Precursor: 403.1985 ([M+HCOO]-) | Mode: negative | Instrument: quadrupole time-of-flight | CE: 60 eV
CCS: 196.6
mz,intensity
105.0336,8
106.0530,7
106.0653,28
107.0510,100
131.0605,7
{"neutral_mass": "358.2005", "precursor_ion": "C20H27N4O5-", "fragments": "107.0510 C7H7O-, 106.0653 C7H8N-, 105.0336 C7H5O-", "formula": "C19H26N4O3", "rdbe": "9", "groups": "amide, tertiary amine, benzene ring, morpholine, imidazole", "smiles": "Cc1ccc(OCC(=O)NCC2OCCN(C)C2c2cncn2C)cc1"}
